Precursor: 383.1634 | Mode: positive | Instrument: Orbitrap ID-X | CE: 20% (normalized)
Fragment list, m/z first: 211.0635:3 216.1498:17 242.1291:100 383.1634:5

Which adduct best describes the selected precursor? [M+H]+. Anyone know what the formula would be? C21H23ClN4O. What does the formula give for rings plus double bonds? 12. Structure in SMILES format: Cc1nn(CCNC(=O)NCc2ccc(Cl)cc2)c(C)c1-c1ccccc1.
